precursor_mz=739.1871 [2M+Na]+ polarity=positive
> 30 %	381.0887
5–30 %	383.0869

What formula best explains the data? C18H18N2O4S. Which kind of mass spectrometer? Bruker timsTOF Pro 2. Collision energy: 40 eV. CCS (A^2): 251.5.
